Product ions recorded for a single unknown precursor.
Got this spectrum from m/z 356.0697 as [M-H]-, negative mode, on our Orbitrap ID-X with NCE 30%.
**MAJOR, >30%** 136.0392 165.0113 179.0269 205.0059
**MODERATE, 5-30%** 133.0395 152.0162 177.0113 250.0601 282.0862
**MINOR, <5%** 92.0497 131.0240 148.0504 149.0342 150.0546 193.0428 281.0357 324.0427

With [M-H]- as the ion type, we get M = 356.0697 + 1.0073 = 357.0770.
Formula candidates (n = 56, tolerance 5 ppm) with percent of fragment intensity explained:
C10H12FN9O3S +0.5 ppm, 99%
C11H16N7O3PS -0.9 ppm, 99%
C12H16ClN7O2S -1.4 ppm, 99%
C17H15N3O4S -3.8 ppm, 100%
best_formula=C17H15N3O4S ppm_error=-3.8 rdbe=12
Fragments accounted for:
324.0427 C16H10N3O3S-, loss of methanol (CH4O)
205.0059 C9H5N2O2S-, loss of C8H9NO2
179.0269 C8H7N2OS-, loss of C9H7NO3
177.0113 C8H5N2OS-, loss of C9H9NO3
165.0113 C7H5N2OS-, loss of C10H9NO3
152.0162 C7H6NOS-, loss of C10H8N2O3
136.0392 C7H6NO2-, loss of C10H8N2O2S
133.0395 C7H5N2O-, loss of C10H9NO3S
92.0497 C6H6N-, loss of C11H8N2O4S
Best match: methyl 2-({[(3-cyano-4-methyl-6-oxo-1,6-dihydro-2-pyridinyl)sulfanyl]acetyl}amino)benzoate (C17H15N3O4S), SMILES COC(=O)c1ccccc1NC(=O)CSc1[nH]c(=O)cc(C)c1C#N
